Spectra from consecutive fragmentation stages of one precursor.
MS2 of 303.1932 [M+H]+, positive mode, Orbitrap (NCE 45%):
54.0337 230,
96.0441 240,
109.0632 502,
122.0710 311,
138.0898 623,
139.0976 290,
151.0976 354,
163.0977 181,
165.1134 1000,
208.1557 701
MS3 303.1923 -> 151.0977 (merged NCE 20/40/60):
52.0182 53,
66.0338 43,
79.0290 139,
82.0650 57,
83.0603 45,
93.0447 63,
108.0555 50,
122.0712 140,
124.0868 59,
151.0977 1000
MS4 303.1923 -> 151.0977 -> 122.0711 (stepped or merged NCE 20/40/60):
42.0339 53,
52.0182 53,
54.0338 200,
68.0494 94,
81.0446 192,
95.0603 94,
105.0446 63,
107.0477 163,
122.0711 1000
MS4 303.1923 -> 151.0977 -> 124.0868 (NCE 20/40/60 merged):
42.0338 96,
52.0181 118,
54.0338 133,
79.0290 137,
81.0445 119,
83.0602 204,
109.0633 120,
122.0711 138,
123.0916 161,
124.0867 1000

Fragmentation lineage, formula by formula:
C15H23N6O+ -(C8H12N2O)-> C7H11N4+ -(CH3N)-> C6H8N3+
C15H23N6O+ -(C8H12N2O)-> C7H11N4+ -(CHN)-> C6H10N3+
- Candidate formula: C15H22N6O
- What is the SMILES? Cc1oncc1CN1CCN(c2ccc(N(C)C)nn2)CC1
